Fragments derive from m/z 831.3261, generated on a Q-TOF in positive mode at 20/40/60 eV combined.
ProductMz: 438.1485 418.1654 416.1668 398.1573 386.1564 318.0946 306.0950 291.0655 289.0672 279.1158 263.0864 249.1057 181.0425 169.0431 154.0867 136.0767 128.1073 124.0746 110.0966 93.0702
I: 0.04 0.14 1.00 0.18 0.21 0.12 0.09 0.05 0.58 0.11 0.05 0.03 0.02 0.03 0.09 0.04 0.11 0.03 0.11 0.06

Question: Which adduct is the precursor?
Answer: [2M+H]+
Question: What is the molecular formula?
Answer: C18H29N3O4S2
Question: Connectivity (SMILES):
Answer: CCN(CC)S(=O)(=O)c1ccc(CCNC(=O)N2CCC3(CCO3)CC2)s1
